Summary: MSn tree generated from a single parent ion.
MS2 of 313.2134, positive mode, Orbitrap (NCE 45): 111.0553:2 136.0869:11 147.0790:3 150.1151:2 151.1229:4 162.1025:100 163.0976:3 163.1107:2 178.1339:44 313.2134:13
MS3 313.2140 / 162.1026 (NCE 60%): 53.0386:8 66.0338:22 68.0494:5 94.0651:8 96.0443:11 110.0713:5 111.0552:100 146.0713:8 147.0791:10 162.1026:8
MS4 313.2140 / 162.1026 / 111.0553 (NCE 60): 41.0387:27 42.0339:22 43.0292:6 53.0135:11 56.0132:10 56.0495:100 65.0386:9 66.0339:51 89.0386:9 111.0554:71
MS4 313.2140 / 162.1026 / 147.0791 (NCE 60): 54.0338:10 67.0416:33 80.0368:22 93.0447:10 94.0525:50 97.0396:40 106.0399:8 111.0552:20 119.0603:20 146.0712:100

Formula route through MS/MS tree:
C17H25N6+, minus C8H13N3 gives C9H12N3+, minus CH3 gives C8H9N3+
Which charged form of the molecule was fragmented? [M+H]+. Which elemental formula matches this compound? C17H24N6. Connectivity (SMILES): Cc1cnc(N2CCN(c3cc(C)nc(C(C)C)n3)CC2)nc1.
